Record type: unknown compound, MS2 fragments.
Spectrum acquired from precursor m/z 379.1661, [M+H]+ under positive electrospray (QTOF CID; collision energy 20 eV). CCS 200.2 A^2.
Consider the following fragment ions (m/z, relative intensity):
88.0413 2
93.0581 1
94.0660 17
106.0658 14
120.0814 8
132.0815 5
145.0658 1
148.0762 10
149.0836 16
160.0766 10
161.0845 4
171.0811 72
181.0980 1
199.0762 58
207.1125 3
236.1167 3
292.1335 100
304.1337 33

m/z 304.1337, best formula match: C20H18NO2+
What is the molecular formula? C22H22N2O4
What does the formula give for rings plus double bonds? 13
Annotated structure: COC(=O)NCc1ccc(NC(=O)C(C)Oc2cccc3ccccc23)cc1
